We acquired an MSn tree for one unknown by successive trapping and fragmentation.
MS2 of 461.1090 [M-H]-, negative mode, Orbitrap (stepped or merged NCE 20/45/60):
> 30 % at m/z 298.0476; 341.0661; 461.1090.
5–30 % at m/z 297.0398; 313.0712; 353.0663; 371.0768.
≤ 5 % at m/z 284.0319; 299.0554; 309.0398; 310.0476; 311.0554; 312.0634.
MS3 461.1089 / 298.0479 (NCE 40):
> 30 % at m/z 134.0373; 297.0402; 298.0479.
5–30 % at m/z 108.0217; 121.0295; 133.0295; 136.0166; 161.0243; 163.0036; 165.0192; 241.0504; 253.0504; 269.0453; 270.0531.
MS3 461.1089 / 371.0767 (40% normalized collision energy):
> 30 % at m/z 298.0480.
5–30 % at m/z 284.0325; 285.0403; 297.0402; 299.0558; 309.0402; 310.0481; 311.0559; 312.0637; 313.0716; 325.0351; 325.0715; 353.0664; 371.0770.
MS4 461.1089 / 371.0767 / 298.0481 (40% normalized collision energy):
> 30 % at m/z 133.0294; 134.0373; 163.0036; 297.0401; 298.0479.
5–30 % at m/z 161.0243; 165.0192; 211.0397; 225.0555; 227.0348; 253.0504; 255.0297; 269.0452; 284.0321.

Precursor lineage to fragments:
C22H21O11-, minus C6H11O5 gives C16H10O6-
C22H21O11-, minus C3H6O3 gives C19H15O8-, minus C3H5O2 gives C16H10O6-
formula: C22H22O11
np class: Shikimates and Phenylpropanoids > Flavonoids
smiles: COc1cc(-c2cc(=O)c3c(O)c(C4OC(CO)C(O)C(O)C4O)c(O)cc3o2)ccc1O
name: Isoscoparin
